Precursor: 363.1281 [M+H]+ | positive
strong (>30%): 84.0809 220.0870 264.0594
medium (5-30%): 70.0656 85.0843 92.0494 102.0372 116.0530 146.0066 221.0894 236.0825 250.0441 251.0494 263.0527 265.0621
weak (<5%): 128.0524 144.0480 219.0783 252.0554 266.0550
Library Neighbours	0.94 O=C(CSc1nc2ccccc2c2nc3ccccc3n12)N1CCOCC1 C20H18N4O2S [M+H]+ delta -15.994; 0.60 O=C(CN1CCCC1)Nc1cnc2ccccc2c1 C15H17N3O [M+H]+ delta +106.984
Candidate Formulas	C16H21ClF2N2O3 (-0.1 ppm), C20H18N4OS (+1.9 ppm), C13H28Cl2N2O3S (+2.9 ppm), C14H18ClF3N6 (-7.0 ppm); 107 CHNOPSFCl formulas within 10 ppm
Formula	C20H18N4OS
Fragments	264.0594 C15H10N3S+; 220.0870 C14H10N3+; 84.0809 C5H10N+
Rdbe	14
Smiles	O=C(CSc1nc2ccccc2c2nc3ccccc3n12)N1CCCC1
Instrument	Bruker timsTOF Pro 2
Collision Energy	60 eV
Ccs	184.9
